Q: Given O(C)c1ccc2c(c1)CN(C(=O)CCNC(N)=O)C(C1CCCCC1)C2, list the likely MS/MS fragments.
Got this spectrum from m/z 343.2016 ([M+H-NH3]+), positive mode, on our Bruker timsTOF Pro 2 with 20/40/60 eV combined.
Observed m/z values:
mz = 91.055 h = 15 ion = C7H7+
mz = 105.070 h = 3 ion = C8H9+
mz = 108.058 h = 5 ion = C7H8O+
mz = 115.057 h = 4 ion = C9H7+
mz = 117.070 h = 4 ion = C9H9+
mz = 121.066 h = 29 ion = C8H9O+
mz = 123.082 h = 11 ion = C8H11O+
mz = 131.050 h = 6 ion = C9H7O+
mz = 132.057 h = 16 ion = C9H8O+
mz = 135.081 h = 13 ion = C9H11O+
mz = 147.081 h = 41 ion = C10H11O+
mz = 150.092 h = 30 ion = C9H12NO+
mz = 161.097 h = 10 ion = C11H13O+
mz = 176.071 h = 8 ion = C10H10NO2+
mz = 204.102 h = 4 ion = C12H14NO2+
mz = 229.159 h = 11 ion = C16H21O+
mz = 235.109 h = 6 ion = C12H15N2O3+
mz = 246.186 h = 12 ion = C16H24NO+
mz = 247.108 h = 23 ion = C13H15N2O3+
mz = 343.202 h = 100 ion = C20H27N2O3+
Ion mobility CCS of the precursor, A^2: 187.4
